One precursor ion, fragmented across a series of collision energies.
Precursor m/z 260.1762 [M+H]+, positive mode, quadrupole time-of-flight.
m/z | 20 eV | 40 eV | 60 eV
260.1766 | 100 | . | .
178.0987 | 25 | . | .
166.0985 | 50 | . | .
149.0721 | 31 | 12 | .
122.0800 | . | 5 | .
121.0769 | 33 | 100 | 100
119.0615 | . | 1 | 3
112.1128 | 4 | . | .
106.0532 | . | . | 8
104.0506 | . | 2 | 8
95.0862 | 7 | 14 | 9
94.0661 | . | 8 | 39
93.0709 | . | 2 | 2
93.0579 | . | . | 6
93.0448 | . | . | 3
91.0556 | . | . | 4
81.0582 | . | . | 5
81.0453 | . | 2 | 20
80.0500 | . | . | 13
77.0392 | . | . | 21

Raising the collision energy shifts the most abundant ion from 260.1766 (C15H22N3O+) to 121.0769 (C7H9N2+).
1. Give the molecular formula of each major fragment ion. 178.0987 C9H12N3O+, 166.0985 C8H12N3O+, 149.0721 C8H9N2O+, 121.0769 C7H9N2+, 95.0862 C7H11+, 94.0661 C6H8N+, 81.0453 C4H5N2+, 80.0500 C5H6N+
2. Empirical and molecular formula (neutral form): C15H21N3O
3. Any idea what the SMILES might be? O=C(NCCC1=CCCC1)C1CCc2cn[nH]c2C1
